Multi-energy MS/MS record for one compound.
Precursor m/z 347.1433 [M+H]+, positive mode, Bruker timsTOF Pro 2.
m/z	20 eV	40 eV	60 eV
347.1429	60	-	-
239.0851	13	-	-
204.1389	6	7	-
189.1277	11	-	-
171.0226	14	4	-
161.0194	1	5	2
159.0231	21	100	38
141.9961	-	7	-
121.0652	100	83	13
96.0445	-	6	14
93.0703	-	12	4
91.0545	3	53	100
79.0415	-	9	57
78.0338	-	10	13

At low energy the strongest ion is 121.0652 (C8H9O+), but at high energy 91.0545 (C7H7+) outgrows it.
{"fragments": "239.0851 C11H15N2O2S+, 189.1277 C13H17O+, 121.0652 C8H9O+, 93.0703 C7H9+, 91.0545 C7H7+, 79.0415 C5H5N+, 78.0338 C5H4N+", "formula": "C18H22N2O3S", "smiles": "COc1ccccc1C1(CNS(=O)(=O)c2cccnc2)CCCC1"}
